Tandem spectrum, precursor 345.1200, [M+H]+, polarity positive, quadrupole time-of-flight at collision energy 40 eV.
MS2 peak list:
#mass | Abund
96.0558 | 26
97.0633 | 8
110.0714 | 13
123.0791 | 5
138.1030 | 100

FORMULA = C14H18F2N4O2S
NAME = 2,4-difluoro-5-methyl-N-[2-methyl-1-(5-methyl-4H-1,2,4-triazol-3-yl)propyl]benzene-1-sulfonamide
SMILES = Cc1nnc(C(NS(=O)(=O)c2cc(C)c(F)cc2F)C(C)C)[nH]1
